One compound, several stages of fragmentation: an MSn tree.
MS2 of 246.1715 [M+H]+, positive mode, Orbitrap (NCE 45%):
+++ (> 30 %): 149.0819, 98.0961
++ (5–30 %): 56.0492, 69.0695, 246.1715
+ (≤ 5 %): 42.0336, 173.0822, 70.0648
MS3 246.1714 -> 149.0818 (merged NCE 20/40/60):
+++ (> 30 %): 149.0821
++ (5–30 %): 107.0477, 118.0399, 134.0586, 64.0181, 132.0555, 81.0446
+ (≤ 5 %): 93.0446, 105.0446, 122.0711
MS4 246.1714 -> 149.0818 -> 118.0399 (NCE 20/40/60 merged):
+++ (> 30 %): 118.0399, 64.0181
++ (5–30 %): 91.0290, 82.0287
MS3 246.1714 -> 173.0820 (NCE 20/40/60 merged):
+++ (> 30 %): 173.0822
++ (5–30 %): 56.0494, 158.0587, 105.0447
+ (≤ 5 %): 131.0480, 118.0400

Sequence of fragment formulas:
C13H20N5+ -(C6H11N)-> C7H9N4+ -(CH5N)-> C6H4N3+
C13H20N5+ -(C4H11N)-> C9H9N4+
What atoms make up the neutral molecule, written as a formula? C13H19N5. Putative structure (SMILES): CC1CCNCC1N(C)c1ncnc2[nH]ccc12.
